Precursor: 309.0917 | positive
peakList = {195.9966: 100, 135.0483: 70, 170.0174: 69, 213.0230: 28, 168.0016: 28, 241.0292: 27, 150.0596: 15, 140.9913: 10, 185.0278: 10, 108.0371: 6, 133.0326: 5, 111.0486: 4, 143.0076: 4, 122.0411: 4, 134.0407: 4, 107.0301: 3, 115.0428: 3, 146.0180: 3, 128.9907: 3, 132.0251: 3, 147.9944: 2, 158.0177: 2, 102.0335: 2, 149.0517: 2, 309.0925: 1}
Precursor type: [M+H]+. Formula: C14H14ClFN4O. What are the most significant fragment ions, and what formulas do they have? 241.0292 C9H7ClFN4O+. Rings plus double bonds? 9. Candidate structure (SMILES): CC1(NC(=O)c2cn(-c3cccc(Cl)c3F)nn2)CCC1. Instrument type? Bruker timsTOF Pro 2. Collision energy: 20/40/60 eV combined. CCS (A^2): 250.7.
